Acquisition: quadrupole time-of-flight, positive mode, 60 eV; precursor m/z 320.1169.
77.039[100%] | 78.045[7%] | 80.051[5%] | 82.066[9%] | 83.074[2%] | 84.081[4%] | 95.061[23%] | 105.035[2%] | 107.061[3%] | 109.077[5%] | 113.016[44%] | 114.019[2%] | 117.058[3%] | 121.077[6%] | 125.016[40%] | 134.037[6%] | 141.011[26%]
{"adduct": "[M+H]+", "formula": "C16H18ClN3O2", "fragments": "141.011 C7H6ClO+, 125.016 C7H6Cl+, 113.016 C6H6Cl+, 109.077 C6H9N2+, 95.061 C5H7N2+, 82.066 C5H8N+, 80.051 C5H6N+, 77.039 C6H5+", "smiles": "O=C(O)C(c1cccc(Cl)c1)N1CCC(c2cn[nH]c2)CC1"}
